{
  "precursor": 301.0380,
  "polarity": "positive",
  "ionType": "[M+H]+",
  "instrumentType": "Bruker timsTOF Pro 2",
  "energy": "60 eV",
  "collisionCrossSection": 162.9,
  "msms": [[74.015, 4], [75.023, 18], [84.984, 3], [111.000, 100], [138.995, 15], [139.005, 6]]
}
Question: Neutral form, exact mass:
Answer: 300.0302
Question: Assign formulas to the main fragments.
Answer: 111.000 C6H4Cl+, 75.023 C6H3+, 74.015 C6H2+
Question: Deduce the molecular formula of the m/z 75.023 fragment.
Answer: C6H3+
Question: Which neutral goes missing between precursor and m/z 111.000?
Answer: C9H6N2O3
Question: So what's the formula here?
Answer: C15H9ClN2O3
Question: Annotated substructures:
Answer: carboxylic acid, benzene ring, aryl chloride
Question: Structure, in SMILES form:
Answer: O=C(O)c1ccccc1-c1nnc(-c2cccc(Cl)c2)o1
